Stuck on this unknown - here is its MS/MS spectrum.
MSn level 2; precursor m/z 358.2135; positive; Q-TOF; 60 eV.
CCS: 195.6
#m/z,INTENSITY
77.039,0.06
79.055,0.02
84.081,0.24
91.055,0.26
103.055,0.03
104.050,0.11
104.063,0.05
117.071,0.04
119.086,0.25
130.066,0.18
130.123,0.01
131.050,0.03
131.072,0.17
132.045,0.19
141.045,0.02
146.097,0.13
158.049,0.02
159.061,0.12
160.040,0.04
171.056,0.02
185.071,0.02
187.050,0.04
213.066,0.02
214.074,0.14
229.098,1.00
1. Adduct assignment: [M+H]+
2. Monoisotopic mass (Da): 357.2052
3. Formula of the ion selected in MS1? C20H28N3O3+
4. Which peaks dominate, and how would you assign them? 229.098 C13H13N2O2+; 214.074 C12H10N2O2+; 119.086 C9H11+; 104.063 C8H8+; 104.050 C7H6N+; 91.055 C7H7+; 84.081 C5H10N+; 77.039 C6H5+
5. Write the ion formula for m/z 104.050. C7H6N+
6. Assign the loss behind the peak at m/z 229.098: C7H15NO
7. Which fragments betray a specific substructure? 91.055 = benzyl/tropylium; 84.081 = tetrahydropyridinium (piperidine type); 77.039 = phenyl
8. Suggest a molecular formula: C20H27N3O3
9. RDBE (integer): 9
10. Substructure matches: amide, phenol, benzene ring, piperidine, pyrazole
11. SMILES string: CCOC1CCN(C(=O)c2nn(-c3cccc(C(C)C)c3)cc2O)CC1
